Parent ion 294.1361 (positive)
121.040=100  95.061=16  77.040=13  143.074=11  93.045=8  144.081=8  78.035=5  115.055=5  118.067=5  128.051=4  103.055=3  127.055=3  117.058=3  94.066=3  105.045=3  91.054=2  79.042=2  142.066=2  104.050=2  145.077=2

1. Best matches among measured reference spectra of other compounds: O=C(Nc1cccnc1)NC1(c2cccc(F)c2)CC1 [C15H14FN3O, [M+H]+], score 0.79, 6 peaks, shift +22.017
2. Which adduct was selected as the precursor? [M+H]+
3. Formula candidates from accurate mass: C14H20N3O2P (-1.7 ppm), C8H19F4N5S (-3.1 ppm), C16H15N5O (+4.0 ppm), C11H15F4N5 (+8.4 ppm); 23 CHNOPSFCl formulas within 10 ppm
4. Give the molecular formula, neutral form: C16H15N5O
5. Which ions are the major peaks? 121.040 C6H5N2O+; 95.061 C5H7N2+; 93.045 C5H5N2+; 78.035 C5H4N+; 77.040 C6H5+
6. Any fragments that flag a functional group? 77.040 = phenyl
7. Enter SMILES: Cc1c(CC(=O)Nc2ccncc2)nnn1-c1ccccc1
8. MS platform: Bruker timsTOF Pro 2
9. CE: 60 eV
10. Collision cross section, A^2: 176.2
